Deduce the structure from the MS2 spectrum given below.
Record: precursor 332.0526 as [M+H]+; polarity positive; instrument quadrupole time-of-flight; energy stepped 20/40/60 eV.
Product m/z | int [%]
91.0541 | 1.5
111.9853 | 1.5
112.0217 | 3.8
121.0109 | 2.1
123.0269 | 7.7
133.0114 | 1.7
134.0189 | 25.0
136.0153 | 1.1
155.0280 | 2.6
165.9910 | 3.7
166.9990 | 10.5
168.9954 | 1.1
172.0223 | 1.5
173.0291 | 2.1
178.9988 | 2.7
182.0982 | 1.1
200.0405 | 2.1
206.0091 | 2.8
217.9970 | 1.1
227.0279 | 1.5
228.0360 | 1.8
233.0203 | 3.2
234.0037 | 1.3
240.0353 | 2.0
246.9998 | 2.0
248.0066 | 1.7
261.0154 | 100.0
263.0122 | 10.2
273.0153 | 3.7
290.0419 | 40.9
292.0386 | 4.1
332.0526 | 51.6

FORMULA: C15H13N3O2S2
NAME: 1-{2-[2-(1,3-oxazol-4-yl)-1,3-thiazol-4-yl]-4H,5H,6H,7H-thieno[3,2-c]pyridin-5-yl}ethan-1-one
SMILES: c1c(-c2csc(-c3cocn3)n2)sc2c1CN(C(C)=O)CC2
